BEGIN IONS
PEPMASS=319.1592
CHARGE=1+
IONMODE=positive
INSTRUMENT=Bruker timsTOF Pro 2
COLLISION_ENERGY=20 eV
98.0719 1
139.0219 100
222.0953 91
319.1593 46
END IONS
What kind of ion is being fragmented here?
[M+H]+
Possible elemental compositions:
C16H22N4OS (+1.5 ppm), C10H25Cl2FN6 (+5.5 ppm), C16H19FN4O2 (+8.5 ppm), C20H24ClF (-9.8 ppm); 33 CHNOPSFCl formulas within 10 ppm
Which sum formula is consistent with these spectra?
C16H22N4OS
Top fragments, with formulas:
222.0953 C12H16NOS+, 139.0219 C7H7OS+
Structure, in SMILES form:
Cc1nc(C)n(C2CCCN(C(=O)c3cc(C)sc3C)C2)n1
